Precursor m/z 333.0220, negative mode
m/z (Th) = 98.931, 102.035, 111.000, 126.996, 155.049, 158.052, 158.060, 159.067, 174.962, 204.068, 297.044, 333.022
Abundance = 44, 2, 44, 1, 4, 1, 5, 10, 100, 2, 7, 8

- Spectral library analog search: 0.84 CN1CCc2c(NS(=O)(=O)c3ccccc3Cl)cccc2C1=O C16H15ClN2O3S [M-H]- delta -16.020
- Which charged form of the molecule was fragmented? [M-H]-
- Exact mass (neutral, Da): 334.0291
- What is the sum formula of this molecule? C14H11ClN4O2S
- Proposed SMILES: O=S(=O)(Nc1cc(-c2ccncc2)n[nH]1)c1ccccc1Cl
- Which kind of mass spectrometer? Bruker timsTOF Pro 2
- CE: 40 eV
- Collision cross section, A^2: 252.3
